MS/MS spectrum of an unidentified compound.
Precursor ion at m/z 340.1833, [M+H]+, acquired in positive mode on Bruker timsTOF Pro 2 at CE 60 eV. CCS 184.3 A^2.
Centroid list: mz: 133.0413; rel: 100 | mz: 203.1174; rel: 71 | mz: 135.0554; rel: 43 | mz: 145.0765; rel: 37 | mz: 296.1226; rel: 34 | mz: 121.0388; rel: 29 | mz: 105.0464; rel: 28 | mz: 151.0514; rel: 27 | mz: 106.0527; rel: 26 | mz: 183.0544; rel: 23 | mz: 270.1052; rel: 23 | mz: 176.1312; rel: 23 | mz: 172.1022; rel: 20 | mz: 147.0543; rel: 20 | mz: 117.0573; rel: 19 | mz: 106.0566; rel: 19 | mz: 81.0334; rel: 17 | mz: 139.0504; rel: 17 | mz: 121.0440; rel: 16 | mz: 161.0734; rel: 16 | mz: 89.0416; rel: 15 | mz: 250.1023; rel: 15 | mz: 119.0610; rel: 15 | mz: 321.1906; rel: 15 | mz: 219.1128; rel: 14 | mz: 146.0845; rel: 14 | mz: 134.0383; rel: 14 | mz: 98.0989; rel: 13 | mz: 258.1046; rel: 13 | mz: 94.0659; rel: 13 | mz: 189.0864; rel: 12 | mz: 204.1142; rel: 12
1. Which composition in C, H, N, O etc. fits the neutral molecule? C17H23F2N3O2
2. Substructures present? amide, alcohol, aniline nitrogen, pyridine, pyrrolidine
3. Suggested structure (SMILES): O=C(c1ccc(N2CCCCCC2)nc1)N1CC(F)(F)CC1CO
4. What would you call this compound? {1-[6-(azepan-1-yl)pyridine-3-carbonyl]-4,4-difluoropyrrolidin-2-yl}methanol
